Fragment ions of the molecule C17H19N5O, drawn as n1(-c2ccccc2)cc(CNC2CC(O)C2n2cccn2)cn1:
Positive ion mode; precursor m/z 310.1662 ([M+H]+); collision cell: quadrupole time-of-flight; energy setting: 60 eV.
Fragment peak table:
peak_list <- data.frame(masses = c(77.039, 89.039, 90.047, 101.039, 102.034, 103.055, 104.050, 115.042, 116.051, 117.058, 118.053, 119.060, 128.051, 130.066, 140.050, 142.053, 155.061, 156.069, 157.077),
  heights = c(999, 30, 51, 85, 34, 454, 502, 33, 42, 511, 86, 55, 935, 895, 182, 379, 233, 249, 889),
  ion = c("C6H5+", NA, NA, NA, "C7H4N+", NA, "C7H6N+", NA, NA, NA, "C7H6N2+", "C7H7N2+", "C9H6N+", NA, "C10H6N+", "C9H6N2+", "C10H7N2+", "C10H8N2+", "C10H9N2+"))
CCS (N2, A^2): 178.1
